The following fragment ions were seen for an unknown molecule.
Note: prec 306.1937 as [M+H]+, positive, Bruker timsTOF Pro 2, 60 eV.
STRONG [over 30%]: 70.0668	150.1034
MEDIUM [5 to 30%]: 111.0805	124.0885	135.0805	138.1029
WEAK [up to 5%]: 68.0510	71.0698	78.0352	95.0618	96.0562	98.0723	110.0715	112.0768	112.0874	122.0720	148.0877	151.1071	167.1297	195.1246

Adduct [M+H]+ -> M = 306.1937 - 1.0073 = 305.1864 Da
The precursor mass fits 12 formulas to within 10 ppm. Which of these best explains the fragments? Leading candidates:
C12H24FN5O3 +0.3 ppm, 96%
C15H23N5O2 +4.1 ppm, 98%
C10H21F2N9 -7.8 ppm, 94%
Rather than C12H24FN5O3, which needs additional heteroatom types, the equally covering C15H23N5O2 is selected (+4.1 ppm, RDBE 7).
Assign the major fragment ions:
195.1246 C9H15N4O+, loss of C6H9NO
150.1034 C8H12N3+, loss of C7H12N2O2
138.1029 C7H12N3+, loss of C8H12N2O2
135.0805 C9H11O+, loss of C6H13N5O
124.0885 C6H10N3+, loss of C9H14N2O2
111.0805 C7H11O+, loss of C8H13N5O
98.0723 C4H8N3+, loss of C11H16N2O2
95.0618 C5H7N2+, loss of C10H17N3O2
70.0668 C4H8N+, loss of C11H16N4O2; pyrrolinium (proline/pyrrolidine immonium)
Fragmentation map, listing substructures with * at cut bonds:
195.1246 *C(=O)NC1CCc2nnc(CC)n2C1
150.1034 *C1CCc2nnc(CC)n2C1
138.1029 *CCc1nnc(CC)n1C*
98.0723 *c1nnc(CC)n1*
Spectrum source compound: CCc1nnc2n1CC(NC(=O)C1CCCN1C(C)=O)CC2, C15H23N5O2.
